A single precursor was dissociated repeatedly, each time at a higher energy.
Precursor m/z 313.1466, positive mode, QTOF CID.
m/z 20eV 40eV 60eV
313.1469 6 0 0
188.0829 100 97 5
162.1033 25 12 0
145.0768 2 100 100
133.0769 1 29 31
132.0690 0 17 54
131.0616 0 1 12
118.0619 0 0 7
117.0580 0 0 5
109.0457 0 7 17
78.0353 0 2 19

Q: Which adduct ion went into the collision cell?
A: [M+H]+
Q: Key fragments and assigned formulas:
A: 188.0829 C10H10N3O+, 109.0457 C7H6F+
Q: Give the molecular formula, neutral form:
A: C17H17FN4O
Q: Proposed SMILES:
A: O=C(NCCc1cn2ccccc2n1)NCc1ccc(F)cc1
